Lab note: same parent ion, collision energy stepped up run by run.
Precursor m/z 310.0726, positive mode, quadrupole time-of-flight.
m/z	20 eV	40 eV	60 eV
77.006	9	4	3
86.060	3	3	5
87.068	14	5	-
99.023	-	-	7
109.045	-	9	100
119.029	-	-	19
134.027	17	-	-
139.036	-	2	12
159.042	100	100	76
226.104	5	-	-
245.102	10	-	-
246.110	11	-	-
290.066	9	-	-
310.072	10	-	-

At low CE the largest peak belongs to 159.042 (C8H6F3+); by high CE, 109.045 (C7H6F+) is largest.
Adduct: [M+H]+
Fragments: 159.042 C8H6F3+; 139.036 C8H5F2+; 134.027 C4H8NO2S+; 119.029 C8H4F+; 109.045 C7H6F+; 87.068 C4H9NO+
Formula: C12H14F3NO3S
Smiles: CNC(=O)C(C)S(=O)(=O)Cc1cccc(C(F)(F)F)c1
